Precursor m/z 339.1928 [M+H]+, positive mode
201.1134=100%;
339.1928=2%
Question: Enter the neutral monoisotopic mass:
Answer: 338.1855
Question: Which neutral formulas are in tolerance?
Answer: C18H22N6O (0.0 ppm), C13H22F4N6 (+3.9 ppm), C15H28F2N2O2S (+4.6 ppm); 20 CHNOPSFCl formulas within 5 ppm
Question: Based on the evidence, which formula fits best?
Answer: C18H22N6O
Question: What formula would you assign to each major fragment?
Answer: 201.1134 C11H13N4+
Question: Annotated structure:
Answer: Cc1nc(C)c(C)c(OCC2CCN(c3nccc(C#N)n3)CC2)n1
Question: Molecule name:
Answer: 2-(4-{[(2,5,6-trimethylpyrimidin-4-yl)oxy]methyl}piperidin-1-yl)pyrimidine-4-carbonitrile
Question: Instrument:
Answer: Orbitrap ID-X
Question: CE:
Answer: 15% (normalized)
